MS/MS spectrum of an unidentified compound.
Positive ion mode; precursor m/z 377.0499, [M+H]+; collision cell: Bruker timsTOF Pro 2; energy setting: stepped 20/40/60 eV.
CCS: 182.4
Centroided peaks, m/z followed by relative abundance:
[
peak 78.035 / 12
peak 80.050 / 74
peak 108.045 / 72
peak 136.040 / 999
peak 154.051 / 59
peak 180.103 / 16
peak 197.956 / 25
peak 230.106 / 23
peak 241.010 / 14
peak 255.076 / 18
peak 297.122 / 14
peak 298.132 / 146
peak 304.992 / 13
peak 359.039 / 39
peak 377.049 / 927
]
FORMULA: C17H17BrN2O3
GROUPS: amide, benzene ring, aryl bromide
SMILES: c1c(Br)ccc2c1OC(C)(C)CN2C(=O)c1coc(C2CC2)n1
NAME: 7-bromo-4-(2-cyclopropyl-1,3-oxazole-4-carbonyl)-2,2-dimethyl-3,4-dihydro-2H-1,4-benzoxazine
